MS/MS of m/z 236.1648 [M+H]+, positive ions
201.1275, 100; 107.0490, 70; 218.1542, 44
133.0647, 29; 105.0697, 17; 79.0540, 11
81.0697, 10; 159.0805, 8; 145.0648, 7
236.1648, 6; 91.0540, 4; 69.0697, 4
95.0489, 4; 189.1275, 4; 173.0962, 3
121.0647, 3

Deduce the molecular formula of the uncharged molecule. C14H21NO2. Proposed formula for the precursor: C14H22NO2+. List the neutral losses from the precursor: H2O (water) to 218.1542. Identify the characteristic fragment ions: 91.0540 = benzyl/tropylium. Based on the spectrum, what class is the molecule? Alcohols and polyols. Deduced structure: NCC(c1ccc(O)cc1)C1(O)CCCCC1. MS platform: Orbitrap ID-X. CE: NCE 15/20/60 merged.
